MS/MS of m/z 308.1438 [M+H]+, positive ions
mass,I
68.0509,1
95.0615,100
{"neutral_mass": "307.1354", "candidate_formulas": "C20H18FNO (-2.3 ppm), C15H21N3O2S (+3.5 ppm), C8H21F3N5O2P (-6.4 ppm), C12H25N3O2S2 (-7.5 ppm), C20H21NS (-9.6 ppm); 33 CHNOPSFCl formulas within 10 ppm", "formula": "C15H21N3O2S", "fragments": "95.0615 C5H7N2+", "smiles": "CC(NS(=O)(=O)c1ccc(C(C)(C)C)cc1)c1cc[nH]n1", "instrument": "Bruker timsTOF Pro 2", "collision_energy": "stepped 20/40/60 eV"}
